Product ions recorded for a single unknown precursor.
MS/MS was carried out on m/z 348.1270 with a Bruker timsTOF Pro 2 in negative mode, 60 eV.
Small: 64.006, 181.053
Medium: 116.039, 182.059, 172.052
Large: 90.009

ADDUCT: [M-H]-
NEUTRAL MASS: 349.1339
PRECURSOR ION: C19H15FN5O-
FRAGMENTS: 90.009 C4N3-
FORMULA: C19H16FN5O
RDBE: 14
SMILES: N(C)(Cc1ccccc1F)C(=O)c1ccc(-n2ncc(C#N)c2N)cc1
NAME: 4-(5-amino-4-cyano-1H-pyrazol-1-yl)-N-[(2-fluorophenyl)methyl]-N-methylbenzamide
